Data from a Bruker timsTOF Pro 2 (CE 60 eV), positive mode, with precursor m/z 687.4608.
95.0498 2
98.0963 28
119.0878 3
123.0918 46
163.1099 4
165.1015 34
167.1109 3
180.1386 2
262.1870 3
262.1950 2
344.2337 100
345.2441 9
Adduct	[2M+H]+
Formula	C20H29N3O2
Fragments	344.2337 C20H30N3O2+; 165.1015 C9H13N2O+; 163.1099 C11H15O+; 123.0918 C7H11N2+; 98.0963 C6H12N+
Smiles	C(CC(=O)N1CCCCCC1c1ccc(C)o1)c1c(C)nn(C)c1C
